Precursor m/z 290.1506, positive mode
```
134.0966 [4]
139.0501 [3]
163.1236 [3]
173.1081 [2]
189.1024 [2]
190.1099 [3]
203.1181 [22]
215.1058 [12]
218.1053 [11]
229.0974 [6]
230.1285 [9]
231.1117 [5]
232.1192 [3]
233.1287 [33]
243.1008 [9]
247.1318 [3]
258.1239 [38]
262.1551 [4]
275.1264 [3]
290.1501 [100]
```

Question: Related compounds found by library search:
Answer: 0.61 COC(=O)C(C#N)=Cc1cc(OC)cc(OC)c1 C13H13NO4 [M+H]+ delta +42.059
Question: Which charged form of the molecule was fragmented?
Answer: [M+H]+
Question: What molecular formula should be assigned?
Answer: C15H19N3O3
Question: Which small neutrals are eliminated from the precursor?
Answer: CH4O (methanol) to 258.1239
Question: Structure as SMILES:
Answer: COc1cc(C(=O)N(C)c2ccc(C)c(N(C)C)c2)on1
Question: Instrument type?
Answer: Bruker timsTOF Pro 2
Question: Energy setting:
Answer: 20 eV
Question: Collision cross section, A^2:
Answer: 171.8
